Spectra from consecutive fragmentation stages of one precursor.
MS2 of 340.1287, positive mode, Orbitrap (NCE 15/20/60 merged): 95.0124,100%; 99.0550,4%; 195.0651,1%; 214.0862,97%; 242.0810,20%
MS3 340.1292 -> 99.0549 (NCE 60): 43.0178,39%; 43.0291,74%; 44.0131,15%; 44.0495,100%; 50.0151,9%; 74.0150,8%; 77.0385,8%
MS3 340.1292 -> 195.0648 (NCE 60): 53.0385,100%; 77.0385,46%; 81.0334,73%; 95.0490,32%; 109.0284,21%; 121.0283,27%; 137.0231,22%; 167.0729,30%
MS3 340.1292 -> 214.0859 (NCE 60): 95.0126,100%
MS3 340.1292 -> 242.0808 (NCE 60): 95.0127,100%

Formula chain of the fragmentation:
C18H18N3O4+ -(C14H11NO3)-> C4H7N2O+
C18H18N3O4+ -(C5H6N2O2)-> C13H12NO2+
C18H18N3O4+ -(C4H6N2O)-> C14H12NO3+
Question: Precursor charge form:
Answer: [M+H]+
Question: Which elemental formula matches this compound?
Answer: C18H17N3O4
Question: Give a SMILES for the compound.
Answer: Cc1cc(NC(=O)C(Cc2ccccc2)NC(=O)c2ccco2)no1
